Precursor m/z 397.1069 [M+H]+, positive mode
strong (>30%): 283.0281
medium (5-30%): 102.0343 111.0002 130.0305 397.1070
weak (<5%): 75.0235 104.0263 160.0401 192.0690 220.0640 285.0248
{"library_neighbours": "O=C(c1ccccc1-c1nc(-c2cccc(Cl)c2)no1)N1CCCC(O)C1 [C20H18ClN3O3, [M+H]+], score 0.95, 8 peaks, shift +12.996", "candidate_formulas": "C13H17ClN10OS (0.0 ppm), C20H17ClN4O3 (+1.8 ppm), C10H21ClN10OS2 (-8.5 ppm); 203 CHNOPSFCl formulas within 10 ppm", "formula": "C20H17ClN4O3", "precursor_ion": "C20H18ClN4O3+", "fragments": "283.0281 C15H8ClN2O2+, 130.0305 C8H4NO+, 111.0002 C6H4Cl+, 102.0343 C7H4N+", "groups": "amide, benzene ring, aryl chloride", "smiles": "CNC(=O)C1CN(C(=O)c2ccccc2-c2nc(-c3cccc(Cl)c3)no2)C1", "instrument": "Bruker timsTOF Pro 2", "collision_energy": "20/40/60 eV combined", "ccs": "186.3"}
